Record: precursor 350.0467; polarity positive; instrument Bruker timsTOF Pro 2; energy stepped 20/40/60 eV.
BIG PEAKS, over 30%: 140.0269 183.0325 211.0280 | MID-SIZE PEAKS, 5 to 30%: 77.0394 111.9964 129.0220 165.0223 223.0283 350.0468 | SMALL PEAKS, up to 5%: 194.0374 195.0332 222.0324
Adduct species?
[M+H]+
Which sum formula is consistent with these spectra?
C16H13Cl2N3O2
Candidate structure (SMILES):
O=C(Nc1ccc(Cl)cn1)C1CC(=O)N(c2ccccc2Cl)C1
